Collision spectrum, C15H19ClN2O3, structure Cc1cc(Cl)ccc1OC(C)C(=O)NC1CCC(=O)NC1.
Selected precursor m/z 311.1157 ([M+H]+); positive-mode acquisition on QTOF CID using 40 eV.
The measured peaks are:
high: 98.061 [C5H8NO+], 153.079, 125.084 [C7H11NO+], 97.052 [C5H7NO+], 152.071 [C8H10NO2+], 170.105 [C8H14N2O2+], 169.042 [C9H10ClO+], 125.016 [C7H6Cl+]
mid: 115.087 [C5H11N2O+], 99.044 [C5H7O2+], 96.045 [C5H6NO+], 116.072 [C5H10NO2+], 124.077 [C7H10NO+], 105.071 [C8H9+], 169.098 [C8H13N2O2+], 110.061 [C6H8NO+], 70.065 [C4H8N+], 84.044 [C4H6NO+], 152.096 [C8H12N2O+]
